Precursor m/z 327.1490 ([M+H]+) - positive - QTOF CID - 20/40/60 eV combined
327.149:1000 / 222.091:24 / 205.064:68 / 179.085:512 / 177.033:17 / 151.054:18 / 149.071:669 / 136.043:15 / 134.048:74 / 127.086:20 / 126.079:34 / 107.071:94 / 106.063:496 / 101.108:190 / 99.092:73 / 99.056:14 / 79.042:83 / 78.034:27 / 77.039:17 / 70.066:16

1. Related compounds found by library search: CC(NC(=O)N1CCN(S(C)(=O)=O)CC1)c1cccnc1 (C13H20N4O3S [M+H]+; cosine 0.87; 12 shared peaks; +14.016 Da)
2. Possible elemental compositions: C14H22N4O3S (+1.4 ppm), C11H20F6N2O2 (-3.6 ppm), C21H23ClO (-6.2 ppm), C14H25ClF2N2S (+6.8 ppm); 44 CHNOPSFCl formulas within 10 ppm
3. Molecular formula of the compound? C14H22N4O3S
4. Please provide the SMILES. CC(NC(=O)N1CCCN(S(C)(=O)=O)CC1)c1cccnc1
